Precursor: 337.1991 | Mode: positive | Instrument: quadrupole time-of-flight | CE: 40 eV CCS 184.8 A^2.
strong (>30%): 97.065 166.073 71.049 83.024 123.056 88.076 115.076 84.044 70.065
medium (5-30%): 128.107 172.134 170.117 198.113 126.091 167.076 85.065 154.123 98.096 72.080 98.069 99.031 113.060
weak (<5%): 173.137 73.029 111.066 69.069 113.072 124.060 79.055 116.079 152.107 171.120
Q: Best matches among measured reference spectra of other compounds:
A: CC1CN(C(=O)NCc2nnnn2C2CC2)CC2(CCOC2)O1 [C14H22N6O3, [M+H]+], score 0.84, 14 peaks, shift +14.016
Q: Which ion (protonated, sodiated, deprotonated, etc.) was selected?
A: [M+H]+
Q: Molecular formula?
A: C15H24N6O3
Q: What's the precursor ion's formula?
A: C15H25N6O3+
Q: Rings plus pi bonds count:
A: 7
Q: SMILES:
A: CC1CN(C(=O)NCc2nnnn2C2CC2)CC2(CCOC2C)O1
